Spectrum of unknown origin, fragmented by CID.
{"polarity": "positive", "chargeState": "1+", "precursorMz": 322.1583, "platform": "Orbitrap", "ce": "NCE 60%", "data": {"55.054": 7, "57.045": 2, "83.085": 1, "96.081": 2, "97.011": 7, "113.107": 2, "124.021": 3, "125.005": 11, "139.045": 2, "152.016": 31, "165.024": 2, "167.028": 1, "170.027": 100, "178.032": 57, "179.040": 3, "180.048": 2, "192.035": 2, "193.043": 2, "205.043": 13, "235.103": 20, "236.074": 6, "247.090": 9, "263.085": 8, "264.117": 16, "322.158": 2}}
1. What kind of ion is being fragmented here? [M+H]+
2. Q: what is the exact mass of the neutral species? 321.1511
3. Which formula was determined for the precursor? C16H24N3O2S+
4. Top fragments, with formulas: 264.117 C13H18N3OS+, 247.090 C13H15N2OS+, 205.043 C10H9N2OS+
5. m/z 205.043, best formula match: C10H9N2OS+
6. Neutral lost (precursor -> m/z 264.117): C3H6O
7. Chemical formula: C16H23N3O2S
8. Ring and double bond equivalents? 7
9. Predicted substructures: thiophene; pyrimidine
10. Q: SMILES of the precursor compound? CCCCCc1nc2sc3c(c2c(=O)n1N)CC(C)(C)OC3
